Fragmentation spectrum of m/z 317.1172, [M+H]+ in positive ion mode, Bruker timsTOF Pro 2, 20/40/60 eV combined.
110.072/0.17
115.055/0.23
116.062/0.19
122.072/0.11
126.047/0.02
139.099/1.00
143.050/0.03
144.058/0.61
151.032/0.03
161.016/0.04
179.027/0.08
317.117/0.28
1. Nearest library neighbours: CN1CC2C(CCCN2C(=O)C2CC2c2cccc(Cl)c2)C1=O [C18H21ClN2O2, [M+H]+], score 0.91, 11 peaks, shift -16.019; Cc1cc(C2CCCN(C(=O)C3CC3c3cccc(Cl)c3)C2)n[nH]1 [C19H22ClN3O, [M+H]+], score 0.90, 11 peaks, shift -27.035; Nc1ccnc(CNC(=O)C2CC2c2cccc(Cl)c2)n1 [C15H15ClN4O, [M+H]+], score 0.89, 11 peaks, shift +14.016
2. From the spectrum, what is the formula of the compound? C16H17ClN4O
3. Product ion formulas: 139.099 C6H11N4+; 122.072 C6H8N3+; 116.062 C9H8+; 115.055 C9H7+; 110.072 C5H8N3+
4. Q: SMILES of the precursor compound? O=C(NCc1nncn1C1CC1)C1CC1c1cccc(Cl)c1
5. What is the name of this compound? rac-(1R,2R)-2-(3-chlorophenyl)-N-[(4-cyclopropyl-4H-1,2,4-triazol-3-yl)methyl]cyclopropane-1-carboxamide
